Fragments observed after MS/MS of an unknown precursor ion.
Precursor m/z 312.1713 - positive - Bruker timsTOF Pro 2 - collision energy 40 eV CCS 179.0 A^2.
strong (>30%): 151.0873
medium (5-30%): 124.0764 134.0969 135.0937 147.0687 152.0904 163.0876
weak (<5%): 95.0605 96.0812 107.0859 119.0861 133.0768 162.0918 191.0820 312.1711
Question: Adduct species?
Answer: [M+H]+
Question: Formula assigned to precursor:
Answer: C18H22N3O2+
Question: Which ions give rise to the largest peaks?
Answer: 163.0876 C9H11N2O+, 151.0873 C8H11N2O+, 134.0969 C9H12N+
Question: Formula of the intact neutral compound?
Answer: C18H21N3O2
Question: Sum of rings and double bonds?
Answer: 10
Question: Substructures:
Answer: amide, benzene ring, pyrimidine
Question: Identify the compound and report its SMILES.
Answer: Cc1ccc(C)c(NC(=O)Cn2cnc3c(c2=O)CCCC3)c1
